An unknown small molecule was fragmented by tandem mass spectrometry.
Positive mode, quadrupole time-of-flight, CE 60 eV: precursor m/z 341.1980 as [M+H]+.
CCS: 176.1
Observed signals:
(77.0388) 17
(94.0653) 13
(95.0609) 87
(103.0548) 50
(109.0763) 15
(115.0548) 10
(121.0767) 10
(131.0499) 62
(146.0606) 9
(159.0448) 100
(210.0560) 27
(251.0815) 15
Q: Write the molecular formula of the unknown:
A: C19H24N4O2
Q: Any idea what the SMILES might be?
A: Cc1[nH]ncc1CCCNC(=O)c1oc2ccccc2c1CN(C)C
